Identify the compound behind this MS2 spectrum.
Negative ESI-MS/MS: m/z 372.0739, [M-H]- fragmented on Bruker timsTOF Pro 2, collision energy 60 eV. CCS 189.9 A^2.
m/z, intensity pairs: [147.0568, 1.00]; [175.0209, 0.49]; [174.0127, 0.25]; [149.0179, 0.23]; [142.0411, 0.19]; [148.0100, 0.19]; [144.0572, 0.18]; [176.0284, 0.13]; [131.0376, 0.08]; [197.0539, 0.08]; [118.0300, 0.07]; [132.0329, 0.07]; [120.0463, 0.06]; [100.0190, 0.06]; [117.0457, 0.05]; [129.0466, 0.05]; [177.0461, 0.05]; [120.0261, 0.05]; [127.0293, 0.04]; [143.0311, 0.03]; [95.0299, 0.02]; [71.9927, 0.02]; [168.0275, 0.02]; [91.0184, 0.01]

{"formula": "C17H13F2N5OS", "groups": "benzene ring, pyridine, imidazole", "smiles": "FC(F)Oc1cccc(CNc2nn3cc(-c4cccnc4)nc3s2)c1"}
